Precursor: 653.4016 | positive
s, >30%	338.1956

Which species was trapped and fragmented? [2M+Na]+
Empirical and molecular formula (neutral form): C17H25N5O
Formula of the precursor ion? C34H50N10NaO2+
MS2 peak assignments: 338.1956 C17H25N5NaO+
Which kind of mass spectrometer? Bruker timsTOF Pro 2
Collision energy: 40 eV
Collision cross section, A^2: 261.7
